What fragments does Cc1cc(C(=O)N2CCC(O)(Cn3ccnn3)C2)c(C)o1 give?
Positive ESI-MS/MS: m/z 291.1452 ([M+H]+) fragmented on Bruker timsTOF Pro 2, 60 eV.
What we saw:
81.0340 230 C5H5O+
82.0654 38 C5H8N+
95.0493 51 C6H7O+
123.0447 999 C7H7O2+
CCS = 164.4
